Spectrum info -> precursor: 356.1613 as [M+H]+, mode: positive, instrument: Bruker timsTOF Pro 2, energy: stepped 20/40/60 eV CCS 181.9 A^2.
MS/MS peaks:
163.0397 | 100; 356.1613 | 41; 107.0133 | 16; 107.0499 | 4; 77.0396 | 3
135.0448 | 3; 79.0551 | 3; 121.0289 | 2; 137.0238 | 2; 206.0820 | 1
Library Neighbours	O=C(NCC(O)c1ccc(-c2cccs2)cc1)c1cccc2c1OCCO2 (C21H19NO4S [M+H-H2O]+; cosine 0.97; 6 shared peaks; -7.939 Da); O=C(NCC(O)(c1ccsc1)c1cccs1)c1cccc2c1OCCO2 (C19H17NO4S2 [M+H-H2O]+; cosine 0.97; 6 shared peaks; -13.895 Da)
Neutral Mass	355.1532
Formula	C19H21N3O4
Smiles	COc1ccnc(N2CCN(C(=O)c3cccc4c3OCCO4)CC2)c1
